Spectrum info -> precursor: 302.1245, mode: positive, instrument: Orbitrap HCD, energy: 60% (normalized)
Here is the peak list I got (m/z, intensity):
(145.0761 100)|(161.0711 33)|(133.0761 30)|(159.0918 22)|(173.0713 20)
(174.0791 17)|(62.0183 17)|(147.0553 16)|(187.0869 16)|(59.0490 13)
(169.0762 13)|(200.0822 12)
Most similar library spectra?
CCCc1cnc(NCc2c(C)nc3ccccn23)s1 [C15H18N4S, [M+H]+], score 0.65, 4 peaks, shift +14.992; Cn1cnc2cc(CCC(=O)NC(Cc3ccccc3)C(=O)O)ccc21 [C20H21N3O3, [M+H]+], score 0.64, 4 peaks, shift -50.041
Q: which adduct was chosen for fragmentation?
[M+H]+
Molecule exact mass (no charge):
301.1175
Give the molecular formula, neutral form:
C14H15N5O3
Substructure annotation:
amide, methoxy, benzene ring
Annotation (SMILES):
n1nn2c(c1C(=O)NCCOC)c(=O)[nH]c1cc(C)ccc12
Name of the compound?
N-(2-METHOXYETHYL)-7-METHYL-4-OXO-4H,5H-[1,2,3]TRIAZOLO[1,5-A]QUINOXALINE-3-CARBOXAMIDE
